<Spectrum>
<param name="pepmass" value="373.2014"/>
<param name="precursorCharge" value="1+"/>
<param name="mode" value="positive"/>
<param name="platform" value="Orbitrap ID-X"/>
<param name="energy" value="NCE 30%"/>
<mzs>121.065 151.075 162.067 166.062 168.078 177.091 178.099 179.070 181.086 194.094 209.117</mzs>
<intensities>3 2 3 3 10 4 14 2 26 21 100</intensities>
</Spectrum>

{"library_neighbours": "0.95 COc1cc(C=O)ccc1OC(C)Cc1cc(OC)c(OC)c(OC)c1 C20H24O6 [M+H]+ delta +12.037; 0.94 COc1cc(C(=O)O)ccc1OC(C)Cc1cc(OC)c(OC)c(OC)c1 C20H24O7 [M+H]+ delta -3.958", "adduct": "[M+H]+", "formula": "C22H28O5", "fragments": "209.117 C12H17O3+; 194.094 C11H14O3+; 181.086 C10H13O3+; 178.099 C11H14O2+; 177.091 C11H13O2+; 168.078 C9H12O3+; 162.067 C10H10O2+", "diagnostic_ions": "121.065 = methoxybenzyl", "rdbe": "9", "smiles": "COc1c(OC)cc(CC(C)Oc2ccc(CC=C)cc2OC)cc1OC"}
